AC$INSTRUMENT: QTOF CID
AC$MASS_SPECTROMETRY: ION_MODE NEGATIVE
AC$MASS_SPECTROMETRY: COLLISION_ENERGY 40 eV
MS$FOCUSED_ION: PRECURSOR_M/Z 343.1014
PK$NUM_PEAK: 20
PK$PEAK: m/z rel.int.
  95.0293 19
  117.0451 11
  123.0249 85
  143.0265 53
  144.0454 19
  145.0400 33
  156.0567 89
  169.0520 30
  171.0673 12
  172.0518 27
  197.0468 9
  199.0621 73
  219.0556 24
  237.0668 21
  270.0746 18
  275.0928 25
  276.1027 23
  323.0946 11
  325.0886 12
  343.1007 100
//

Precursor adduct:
[M-H]-
Top-ranked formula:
C17H14F2N4O2
Functional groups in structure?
amide, benzene ring
Structure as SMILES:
Cn1cnnc1-c1ccccc1NC(=O)c1cccc(OC(F)F)c1
